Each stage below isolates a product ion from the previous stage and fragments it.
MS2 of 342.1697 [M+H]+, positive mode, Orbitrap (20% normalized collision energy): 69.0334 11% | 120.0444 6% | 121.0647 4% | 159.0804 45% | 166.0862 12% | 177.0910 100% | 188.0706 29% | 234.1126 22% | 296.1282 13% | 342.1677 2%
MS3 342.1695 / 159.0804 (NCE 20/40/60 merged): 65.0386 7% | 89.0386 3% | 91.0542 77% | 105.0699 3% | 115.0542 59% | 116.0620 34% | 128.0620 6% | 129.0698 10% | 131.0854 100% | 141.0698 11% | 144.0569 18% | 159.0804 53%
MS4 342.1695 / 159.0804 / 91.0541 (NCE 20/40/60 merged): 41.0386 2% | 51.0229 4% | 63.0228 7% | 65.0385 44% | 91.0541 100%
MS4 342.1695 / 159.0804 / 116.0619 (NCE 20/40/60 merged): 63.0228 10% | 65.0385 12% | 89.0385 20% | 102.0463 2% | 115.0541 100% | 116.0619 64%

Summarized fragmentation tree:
C20H24NO4+, minus C9H13NO3 gives C11H11O+, minus C4H4O gives C7H7+
C20H24NO4+, minus C9H13NO3 gives C11H11O+, minus C2H3O gives C9H8+
FORMULA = C20H23NO4
SMILES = CCOC(=O)c1ccccc1NC(=O)CCCOc1ccccc1C
